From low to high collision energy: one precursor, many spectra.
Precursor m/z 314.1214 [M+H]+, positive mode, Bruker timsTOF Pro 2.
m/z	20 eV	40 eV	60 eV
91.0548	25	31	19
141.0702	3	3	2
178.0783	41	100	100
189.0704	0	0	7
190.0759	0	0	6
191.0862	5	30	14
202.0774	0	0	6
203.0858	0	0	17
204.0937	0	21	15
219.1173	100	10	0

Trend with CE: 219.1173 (C17H15+) dominant early, 178.0783 (C14H10+) dominant late.
Which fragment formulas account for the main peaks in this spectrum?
219.1173 C17H15+; 204.0937 C16H12+; 203.0858 C16H11+; 191.0862 C15H11+; 178.0783 C14H10+; 91.0548 C7H7+
Give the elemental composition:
C18H19NO2S
In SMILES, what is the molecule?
CS(=O)(=O)NCC1CC2c3ccccc3C1c1ccccc12
